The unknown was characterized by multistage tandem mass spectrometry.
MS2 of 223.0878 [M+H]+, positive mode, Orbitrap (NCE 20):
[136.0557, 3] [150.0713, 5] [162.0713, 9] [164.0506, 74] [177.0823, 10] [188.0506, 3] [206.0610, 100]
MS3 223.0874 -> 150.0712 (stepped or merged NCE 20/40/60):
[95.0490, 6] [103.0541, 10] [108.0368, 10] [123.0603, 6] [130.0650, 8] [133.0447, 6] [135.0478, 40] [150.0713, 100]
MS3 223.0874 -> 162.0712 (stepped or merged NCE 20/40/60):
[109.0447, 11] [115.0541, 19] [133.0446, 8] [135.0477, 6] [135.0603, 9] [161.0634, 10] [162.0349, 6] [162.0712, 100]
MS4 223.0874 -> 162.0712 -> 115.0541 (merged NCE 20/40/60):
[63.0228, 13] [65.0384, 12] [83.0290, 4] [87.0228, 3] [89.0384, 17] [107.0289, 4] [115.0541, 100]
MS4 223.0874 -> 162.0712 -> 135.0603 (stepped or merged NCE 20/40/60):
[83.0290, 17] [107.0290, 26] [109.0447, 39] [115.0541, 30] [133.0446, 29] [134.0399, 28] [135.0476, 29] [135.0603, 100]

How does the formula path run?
C11H12FN2O2+ -(C2H3NO2)-> C9H9FN+
C11H12FN2O2+ -(CH3NO2)-> C10H9FN+ -(CH2FN)-> C9H7+
C11H12FN2O2+ -(CH3NO2)-> C10H9FN+ -(CHN)-> C9H8F+
Q: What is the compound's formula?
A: C11H11FN2O2
Q: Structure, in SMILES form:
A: NC(Cc1c[nH]c2cc(F)ccc12)C(=O)O
Q: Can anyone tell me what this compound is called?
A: 6-Fluoro-DL-tryptophan
